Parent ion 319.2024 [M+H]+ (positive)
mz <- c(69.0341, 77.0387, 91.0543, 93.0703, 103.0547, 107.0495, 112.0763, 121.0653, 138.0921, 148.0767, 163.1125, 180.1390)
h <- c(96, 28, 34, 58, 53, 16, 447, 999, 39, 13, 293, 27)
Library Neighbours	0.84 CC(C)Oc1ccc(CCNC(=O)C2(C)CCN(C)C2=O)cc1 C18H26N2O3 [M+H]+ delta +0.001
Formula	C18H26N2O3
Fragments	163.1125 C11H15O+, 121.0653 C8H9O+, 112.0763 C6H10NO+, 93.0703 C7H9+, 69.0341 C4H5O+
Smiles	CCCOc1cccc(CCNC(=O)C2CC(C)CC(=O)N2)c1
Name	(2S,4S)-4-methyl-6-oxo-N-[2-(3-propoxyphenyl)ethyl]piperidine-2-carboxamide
Instrument	Bruker timsTOF Pro 2
Collision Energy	40 eV
Ccs	172.9
